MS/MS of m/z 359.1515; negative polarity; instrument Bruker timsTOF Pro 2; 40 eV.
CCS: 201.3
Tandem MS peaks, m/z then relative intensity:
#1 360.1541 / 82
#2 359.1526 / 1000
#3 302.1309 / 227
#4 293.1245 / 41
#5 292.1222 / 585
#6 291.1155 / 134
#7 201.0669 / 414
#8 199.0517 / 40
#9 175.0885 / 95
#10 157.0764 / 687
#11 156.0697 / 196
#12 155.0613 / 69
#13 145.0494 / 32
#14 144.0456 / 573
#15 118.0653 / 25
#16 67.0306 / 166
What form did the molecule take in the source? [M-H]-. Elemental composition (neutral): C21H20N4O2. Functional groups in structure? amide; lactam; benzene ring; imidazole. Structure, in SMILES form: CN1CCc2ccc(NC(=O)c3ccc(Cn4ccnc4)cc3)cc2C1=O.
